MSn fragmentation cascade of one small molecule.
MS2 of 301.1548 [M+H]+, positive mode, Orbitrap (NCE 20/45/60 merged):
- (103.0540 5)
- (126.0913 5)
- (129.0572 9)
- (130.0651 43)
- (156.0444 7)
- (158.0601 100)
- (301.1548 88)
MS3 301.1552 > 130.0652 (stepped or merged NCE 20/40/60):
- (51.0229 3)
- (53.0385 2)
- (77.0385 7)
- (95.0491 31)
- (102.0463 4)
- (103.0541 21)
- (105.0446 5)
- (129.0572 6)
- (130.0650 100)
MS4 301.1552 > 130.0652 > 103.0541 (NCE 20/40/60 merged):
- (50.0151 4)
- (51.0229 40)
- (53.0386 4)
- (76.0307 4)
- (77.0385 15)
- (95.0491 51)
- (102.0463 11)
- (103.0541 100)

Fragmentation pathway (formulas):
C17H21N2O3+ -(C8H13NO3)-> C9H8N+ -(CHN)-> C8H7+
Question: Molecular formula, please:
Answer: C17H20N2O3
Question: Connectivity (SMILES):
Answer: COCC1(O)CCN(C(=O)c2cccc3cnccc23)CC1
